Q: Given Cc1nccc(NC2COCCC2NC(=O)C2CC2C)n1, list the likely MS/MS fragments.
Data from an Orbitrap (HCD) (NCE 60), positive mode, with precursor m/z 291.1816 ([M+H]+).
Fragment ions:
dominant, above 30% of base peak: m/z 55.0540, 83.0488, 110.0710, 122.0709
intermediate, 5-30%: m/z 69.0444, 70.0648, 82.0649, 93.0444, 95.0237, 95.0601, 96.0806, 100.0754, 109.0758, 136.0867, 162.1025, 164.0817, 168.1128, 174.1025, 192.1127, 209.1399
